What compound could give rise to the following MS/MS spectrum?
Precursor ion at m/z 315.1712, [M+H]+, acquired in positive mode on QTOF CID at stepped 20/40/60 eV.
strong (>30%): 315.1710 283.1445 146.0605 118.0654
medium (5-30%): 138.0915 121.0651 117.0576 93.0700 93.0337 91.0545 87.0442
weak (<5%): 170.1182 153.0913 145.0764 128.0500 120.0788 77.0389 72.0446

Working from [M+H]+: M = 315.1712 - 1.0073 = 314.1639 Da.
Exam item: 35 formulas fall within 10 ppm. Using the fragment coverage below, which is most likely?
C11H22N8OS +0.6 ppm, 83%
C18H22N2O3 +2.8 ppm, 100%
C12H23N6O2P +6.1 ppm, 98%
C11H19FN8O2 +7.7 ppm, 86%
C13H20F2N6O -8.7 ppm, 82%
Tied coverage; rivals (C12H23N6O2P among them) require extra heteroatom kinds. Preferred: C18H22N2O3, +2.8 ppm, RDBE 9.
Given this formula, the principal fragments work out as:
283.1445 C17H19N2O2+, loss of methanol (CH4O)
146.0605 C9H8NO+, loss of C9H15NO2
121.0651 C8H9O+, loss of C10H14N2O2
118.0654 C8H8N+, loss of C10H15NO3
117.0576 C8H7N+, loss of C10H16NO3
93.0337 C6H5O+, loss of C12H18N2O2
91.0545 C7H7+, loss of C11H16N2O3
Assign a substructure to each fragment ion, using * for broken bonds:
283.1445 *C(=O)C1C2CCC(C2)C1NC(=O)C1CC1c1cccnc1
146.0605 *C(=O)C1CC1c1cccnc1
121.0651 *C(=O)C1C2CCC(C2)C1*
118.0654 *C1CC1c1cccnc1
ID: COC(=O)C1C2CCC(C2)C1NC(=O)C1CC1c1cccnc1  FORMULA: C18H22N2O3
